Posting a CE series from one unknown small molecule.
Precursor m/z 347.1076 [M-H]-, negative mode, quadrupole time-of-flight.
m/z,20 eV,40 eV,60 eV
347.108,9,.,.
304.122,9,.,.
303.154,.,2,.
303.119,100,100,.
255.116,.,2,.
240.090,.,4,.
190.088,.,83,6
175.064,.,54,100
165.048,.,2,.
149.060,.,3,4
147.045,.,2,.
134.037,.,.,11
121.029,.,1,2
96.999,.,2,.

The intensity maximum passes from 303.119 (C16H19N2O2S-) at low energy to 175.064 (C10H9NO2-) at high energy.
formula: C17H20N2O4S
smiles: COc1ccc(C2CCCN2Cc2nc(C(=O)O)cs2)cc1OC
name: 2-{[2-(3,4-dimethoxyphenyl)pyrrolidin-1-yl]methyl}-1,3-thiazole-4-carboxylic acid
